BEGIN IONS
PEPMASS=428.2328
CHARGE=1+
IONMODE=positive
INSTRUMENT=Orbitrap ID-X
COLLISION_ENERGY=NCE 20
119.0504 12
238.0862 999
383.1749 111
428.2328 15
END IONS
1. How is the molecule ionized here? [M+H]+
2. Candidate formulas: C19H30F5N3O2 (-0.7 ppm), C27H29N3O2 (-1.1 ppm), C16H31F6N3O3 (-3.4 ppm), C17H38N3O5PS (-3.4 ppm), C24H30FN3O3 (-3.7 ppm); 44 CHNOPSFCl formulas within 5 ppm
3. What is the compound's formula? C27H29N3O2
4. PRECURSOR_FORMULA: C27H30N3O2+
5. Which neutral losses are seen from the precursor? C2H7N (dimethylamine or ethylamine) to 383.1749
6. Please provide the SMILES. Cc1ccccc1C(=O)Nc1ccc(C(=O)N2CCCC(N(C)C)c3ccccc32)cc1
7. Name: Mozavaptan
